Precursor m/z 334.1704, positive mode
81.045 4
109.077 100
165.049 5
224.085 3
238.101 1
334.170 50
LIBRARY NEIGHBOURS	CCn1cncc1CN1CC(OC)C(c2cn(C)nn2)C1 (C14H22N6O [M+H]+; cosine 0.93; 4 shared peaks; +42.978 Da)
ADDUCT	[M+H]+
NEUTRAL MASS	333.1623
FORMULA	C16H23N5OS
FRAGMENTS	165.049 C8H9N2S+, 109.077 C6H9N2+, 81.045 C4H5N2+
SMILES	CCn1cc(CN2CCC(NC(C)=O)(c3nc(C)cs3)C2)cn1
INSTRUMENT	Bruker timsTOF Pro 2
COLLISION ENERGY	20 eV
CCS	181.3
